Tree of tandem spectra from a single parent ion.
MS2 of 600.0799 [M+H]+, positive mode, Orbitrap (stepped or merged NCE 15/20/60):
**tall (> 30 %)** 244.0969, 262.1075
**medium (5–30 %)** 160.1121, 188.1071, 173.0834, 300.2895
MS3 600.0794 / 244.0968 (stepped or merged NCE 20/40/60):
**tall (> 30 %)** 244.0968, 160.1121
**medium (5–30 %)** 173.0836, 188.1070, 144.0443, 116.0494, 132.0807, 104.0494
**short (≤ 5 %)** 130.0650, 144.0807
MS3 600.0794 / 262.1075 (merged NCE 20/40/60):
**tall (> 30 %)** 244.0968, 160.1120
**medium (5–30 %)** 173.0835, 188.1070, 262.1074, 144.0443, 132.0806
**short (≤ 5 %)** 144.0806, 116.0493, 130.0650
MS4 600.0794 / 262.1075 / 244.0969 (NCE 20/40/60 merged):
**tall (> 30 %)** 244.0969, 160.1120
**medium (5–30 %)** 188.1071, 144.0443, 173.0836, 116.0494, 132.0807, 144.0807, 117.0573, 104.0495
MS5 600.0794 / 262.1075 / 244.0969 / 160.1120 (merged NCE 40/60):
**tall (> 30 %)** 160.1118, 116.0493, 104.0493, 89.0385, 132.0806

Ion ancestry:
C27H27BrN3O6S+, minus C13H13BrN2O3S gives C14H14NO3+
FORMULA	C27H26BrN3O6S
NAME	STAT3-IN-3
SMILES	CCN(CC)c1ccc2cc(C(=O)N3CCN(C(=O)C4=Cc5c(Br)cccc5S4(=O)=O)CC3)c(=O)oc2c1
